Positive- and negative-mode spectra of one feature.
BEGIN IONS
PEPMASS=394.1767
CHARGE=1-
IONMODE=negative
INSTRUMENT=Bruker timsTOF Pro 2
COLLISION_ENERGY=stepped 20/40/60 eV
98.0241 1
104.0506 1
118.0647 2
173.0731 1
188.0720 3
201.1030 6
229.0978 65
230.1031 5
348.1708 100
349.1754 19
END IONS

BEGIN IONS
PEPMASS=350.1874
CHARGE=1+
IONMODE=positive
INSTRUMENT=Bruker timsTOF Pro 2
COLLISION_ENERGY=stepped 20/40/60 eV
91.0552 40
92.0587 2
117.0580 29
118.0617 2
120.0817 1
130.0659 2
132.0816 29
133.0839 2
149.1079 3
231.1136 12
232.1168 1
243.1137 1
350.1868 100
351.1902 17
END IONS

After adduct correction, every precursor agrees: 349.1785 from 394.1767 as [M+HCOO]-; 349.1801 from 350.1874 as [M+H]+.
Q: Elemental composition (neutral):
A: C21H23N3O2
Q: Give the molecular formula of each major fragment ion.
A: from the [M+H]+ precursor, 231.1136 C13H15N2O2+, 132.0816 C9H10N+, 117.0580 C8H7N+, 91.0552 C7H7+
Q: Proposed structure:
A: O=C(NCC1(c2ccccn2)CC1)C1CC(=O)N(Cc2ccccc2)C1
